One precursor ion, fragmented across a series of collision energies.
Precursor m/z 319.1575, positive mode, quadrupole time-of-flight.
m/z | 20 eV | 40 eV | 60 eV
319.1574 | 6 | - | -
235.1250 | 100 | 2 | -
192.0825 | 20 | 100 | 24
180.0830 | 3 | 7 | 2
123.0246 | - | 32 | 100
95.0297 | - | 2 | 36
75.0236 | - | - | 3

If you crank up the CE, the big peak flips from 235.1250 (C13H16FN2O+) to 123.0246 (C7H4FO+).
{"adduct": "[M+H]+", "fragments": "235.1250 C13H16FN2O+, 192.0825 C11H11FNO+, 123.0246 C7H4FO+, 95.0297 C6H4F+", "formula": "C16H19FN4O2", "smiles": "C1CCN(C(=O)c2ccc(F)cc2)CCN1Cc1nnc(C)o1"}
